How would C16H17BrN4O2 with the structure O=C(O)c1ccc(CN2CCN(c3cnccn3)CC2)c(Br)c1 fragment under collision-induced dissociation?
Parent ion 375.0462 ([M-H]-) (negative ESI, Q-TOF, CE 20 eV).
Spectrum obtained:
375.0467 (999, C16H16BrN4O2-), 331.0571 (829, C15H16BrN4-), 261.9991 (126), 251.1293 (68, C15H15N4-), 209.9920 (35, C9H9BrN-), 120.0561 (30, C6H6N3-), 94.0409 (22, C4H4N3-), 78.9192 (169, Br-)
CCS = 191.1
